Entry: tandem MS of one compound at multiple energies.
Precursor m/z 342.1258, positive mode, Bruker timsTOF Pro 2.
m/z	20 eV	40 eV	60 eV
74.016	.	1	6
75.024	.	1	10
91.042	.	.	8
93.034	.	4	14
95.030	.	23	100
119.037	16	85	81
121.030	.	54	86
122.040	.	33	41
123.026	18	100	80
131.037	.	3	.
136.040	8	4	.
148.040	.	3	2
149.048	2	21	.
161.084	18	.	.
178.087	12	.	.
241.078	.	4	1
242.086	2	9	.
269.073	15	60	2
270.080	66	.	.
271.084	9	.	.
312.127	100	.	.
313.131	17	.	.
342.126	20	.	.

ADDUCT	[M+H]+
FORMULA	C18H16FN3O3
SMILES	c1cc(-c2nonc2NC(=O)c2ccc(F)cc2)ccc1OC(C)C
